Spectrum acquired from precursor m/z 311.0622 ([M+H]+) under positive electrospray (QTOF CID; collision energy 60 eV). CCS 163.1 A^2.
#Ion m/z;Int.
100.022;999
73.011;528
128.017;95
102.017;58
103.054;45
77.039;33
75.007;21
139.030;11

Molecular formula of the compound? C14H15ClN2O2S. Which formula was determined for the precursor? C14H16ClN2O2S+. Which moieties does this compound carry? amide, benzene ring, thiazole, aryl chloride. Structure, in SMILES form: c1c(Cl)cccc1CCNC(=O)Cn1c(C)csc1=O.
